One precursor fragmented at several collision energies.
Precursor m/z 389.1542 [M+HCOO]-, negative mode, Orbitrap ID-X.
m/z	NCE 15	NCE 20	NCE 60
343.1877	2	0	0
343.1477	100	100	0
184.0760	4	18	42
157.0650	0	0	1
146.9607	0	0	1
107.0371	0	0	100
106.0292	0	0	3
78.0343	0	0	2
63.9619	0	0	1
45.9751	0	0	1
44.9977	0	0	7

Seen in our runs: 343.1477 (C19H23N2O2S-) tops the low-energy scan, 107.0371 (C6H5NO-) tops the high-energy scan.
{"fragments": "343.1477 C19H23N2O2S-; 184.0760 C12H10NO-; 107.0371 C6H5NO-", "formula": "C19H24N2O2S", "smiles": "CC(C)OCCCNC(=S)Nc1ccc(Oc2ccccc2)cc1"}
